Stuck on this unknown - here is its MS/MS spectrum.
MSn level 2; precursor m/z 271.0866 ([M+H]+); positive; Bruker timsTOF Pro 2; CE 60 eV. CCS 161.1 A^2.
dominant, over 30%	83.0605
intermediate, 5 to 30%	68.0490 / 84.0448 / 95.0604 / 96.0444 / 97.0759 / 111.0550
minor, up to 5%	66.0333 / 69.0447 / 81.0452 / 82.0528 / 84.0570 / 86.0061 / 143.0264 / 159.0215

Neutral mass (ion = [M+H]+): 271.0866 - 1.0073 = 270.0793 Da.
Accurate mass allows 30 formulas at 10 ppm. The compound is C10H14N4O3S (+2.5 ppm, 6 rings plus double bonds).
Fragment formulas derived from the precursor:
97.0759 C5H9N2+, loss of C5H6N2O3S
96.0444 C5H6NO+, loss of C5H9N3O2S
95.0604 C5H7N2+, loss of C5H8N2O3S
84.0448 C4H6NO+, loss of C6H9N3O2S
83.0605 C4H7N2+, loss of C6H8N2O3S
Substructures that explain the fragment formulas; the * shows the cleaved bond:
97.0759 *c1cn(C)nc1C
96.0444 *Cc1ocnc1C
95.0604 *c1cn(C)nc1C
84.0448 *c1ocnc1C
It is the C10H14N4O3S compound drawn as Cc1nn(C)cc1S(=O)(=O)NCc1ocnc1C.
